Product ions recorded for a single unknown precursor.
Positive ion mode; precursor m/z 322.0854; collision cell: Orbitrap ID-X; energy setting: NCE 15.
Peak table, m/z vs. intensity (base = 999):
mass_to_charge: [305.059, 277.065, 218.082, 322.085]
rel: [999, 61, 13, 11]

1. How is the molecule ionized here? [M+H]+
2. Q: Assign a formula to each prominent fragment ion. 305.059 C14H13N2O4S+, 277.065 C13H13N2O3S+
3. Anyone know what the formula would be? C14H15N3O4S
4. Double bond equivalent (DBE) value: 9
5. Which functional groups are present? amide; methoxy; benzene ring; pyrimidine
6. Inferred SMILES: COc1ccc(OC)c(-c2cc(=O)[nH]c(=S)n2CC(N)=O)c1
